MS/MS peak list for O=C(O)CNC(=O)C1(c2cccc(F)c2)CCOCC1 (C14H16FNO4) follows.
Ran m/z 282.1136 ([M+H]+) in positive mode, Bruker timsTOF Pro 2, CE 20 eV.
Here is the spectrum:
abundant [above 30% of base peak]: [179.088]
less abundant [5-30%]: [135.061, 149.077, 161.077]
low abundance [below 5%]: [109.045, 151.093, 282.114]
